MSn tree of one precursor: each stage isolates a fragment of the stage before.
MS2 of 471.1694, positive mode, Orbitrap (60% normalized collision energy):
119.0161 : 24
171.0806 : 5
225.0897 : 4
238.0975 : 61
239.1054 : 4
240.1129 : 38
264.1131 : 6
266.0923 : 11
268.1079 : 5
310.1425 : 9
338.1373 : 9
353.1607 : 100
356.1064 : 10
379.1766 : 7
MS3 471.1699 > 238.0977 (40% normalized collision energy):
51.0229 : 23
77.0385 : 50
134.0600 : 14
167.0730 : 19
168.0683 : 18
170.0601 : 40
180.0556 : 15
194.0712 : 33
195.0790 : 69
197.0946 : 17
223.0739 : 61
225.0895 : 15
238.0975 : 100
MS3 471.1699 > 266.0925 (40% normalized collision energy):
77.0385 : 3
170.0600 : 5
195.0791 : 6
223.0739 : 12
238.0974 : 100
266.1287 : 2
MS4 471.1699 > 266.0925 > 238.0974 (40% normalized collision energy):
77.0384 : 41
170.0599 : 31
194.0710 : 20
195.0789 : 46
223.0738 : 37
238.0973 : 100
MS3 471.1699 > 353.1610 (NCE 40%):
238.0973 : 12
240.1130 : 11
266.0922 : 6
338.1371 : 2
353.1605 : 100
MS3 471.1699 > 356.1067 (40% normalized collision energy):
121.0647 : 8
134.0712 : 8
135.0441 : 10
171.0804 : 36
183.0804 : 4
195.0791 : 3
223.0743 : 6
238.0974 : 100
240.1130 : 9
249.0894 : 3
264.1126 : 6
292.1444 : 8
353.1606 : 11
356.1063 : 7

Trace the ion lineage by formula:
C23H27N4O5S+ -(C9H15NO4S)-> C14H12N3O+
C23H27N4O5S+ -(C8H15NO3S)-> C15H12N3O2+ -(CO)-> C14H12N3O+
C23H27N4O5S+ -(C4H6O2S)-> C19H21N4O3+
C23H27N4O5S+ -(C5H9NO2)-> C18H18N3O3S+
Q: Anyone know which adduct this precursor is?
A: [M+H]+
Q: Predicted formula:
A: C23H26N4O5S
Q: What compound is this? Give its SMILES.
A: n1c(C)c2c(C(=O)N3CCOCC3)cc(-c3ccc(OC)cc3)nc2n1C1CCS(=O)(=O)C1
